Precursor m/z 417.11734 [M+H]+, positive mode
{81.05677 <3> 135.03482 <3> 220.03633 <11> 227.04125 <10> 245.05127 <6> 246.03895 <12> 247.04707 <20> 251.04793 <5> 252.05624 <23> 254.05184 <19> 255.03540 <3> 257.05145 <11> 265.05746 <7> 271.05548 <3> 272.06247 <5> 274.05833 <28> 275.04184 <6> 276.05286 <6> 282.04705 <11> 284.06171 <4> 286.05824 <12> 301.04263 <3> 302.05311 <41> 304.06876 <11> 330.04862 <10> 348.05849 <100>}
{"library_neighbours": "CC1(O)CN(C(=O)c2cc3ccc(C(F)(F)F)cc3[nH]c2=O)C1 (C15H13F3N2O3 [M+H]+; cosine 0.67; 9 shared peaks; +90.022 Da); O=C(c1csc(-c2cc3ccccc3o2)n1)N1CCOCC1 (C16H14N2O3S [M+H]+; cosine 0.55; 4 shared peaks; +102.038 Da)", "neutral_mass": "416.1096", "formula": "C20H15F3N4O3", "fragments": "348.05849 C16H9F3N3O3+; 330.04862 C16H7F3N3O2+; 304.06876 C15H9F3N3O+; 302.05311 C15H7F3N3O+; 286.05824 C15H7F3N3+; 282.04705 C15H6F2N3O+; 274.05833 C14H7F3N3+; 247.04707 C13H6F3N2+", "class": "Diazanaphthalenes / Naphthyridines", "smiles": "NC1C2CN(c3nc4c(cc3F)c(=O)c(C(=O)O)cn4-c3ccc(F)cc3F)CC12", "name": "Trovafloxacin", "instrument": "Orbitrap ID-X", "collision_energy": "60% (normalized)"}
